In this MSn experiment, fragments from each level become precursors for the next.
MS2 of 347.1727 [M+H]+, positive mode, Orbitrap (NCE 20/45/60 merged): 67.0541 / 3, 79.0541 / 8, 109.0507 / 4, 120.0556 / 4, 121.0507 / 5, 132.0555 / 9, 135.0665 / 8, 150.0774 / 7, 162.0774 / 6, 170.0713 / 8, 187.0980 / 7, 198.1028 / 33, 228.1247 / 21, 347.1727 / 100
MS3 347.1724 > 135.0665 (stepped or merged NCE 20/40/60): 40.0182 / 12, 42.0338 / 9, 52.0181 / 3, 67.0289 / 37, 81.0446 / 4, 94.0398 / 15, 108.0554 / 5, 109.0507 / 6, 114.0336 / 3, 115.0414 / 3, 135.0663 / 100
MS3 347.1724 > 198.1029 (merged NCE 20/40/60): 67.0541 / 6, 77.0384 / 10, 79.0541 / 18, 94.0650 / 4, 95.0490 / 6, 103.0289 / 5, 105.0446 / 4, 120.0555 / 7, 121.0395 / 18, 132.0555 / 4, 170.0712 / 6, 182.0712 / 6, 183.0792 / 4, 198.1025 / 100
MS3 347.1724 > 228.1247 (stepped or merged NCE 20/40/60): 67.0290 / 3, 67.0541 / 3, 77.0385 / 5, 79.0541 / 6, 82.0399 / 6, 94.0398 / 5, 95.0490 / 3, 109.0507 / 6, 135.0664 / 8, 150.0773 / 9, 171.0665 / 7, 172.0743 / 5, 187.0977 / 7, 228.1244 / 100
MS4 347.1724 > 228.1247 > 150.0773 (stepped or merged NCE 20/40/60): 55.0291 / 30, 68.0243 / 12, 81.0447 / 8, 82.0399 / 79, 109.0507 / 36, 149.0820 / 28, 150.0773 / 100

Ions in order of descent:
C18H19N8+ -(C12H12N4)-> C6H7N4+
C18H19N8+ -(C6H7N5)-> C12H12N3+
C18H19N8+ -(C6H5N3)-> C12H14N5+ -(C6H6)-> C6H8N5+
Formula	C18H18N8
Smiles	C1C2CCN(c3nccn4c(C)nnc34)C2CN1c1ccc(C#N)cn1
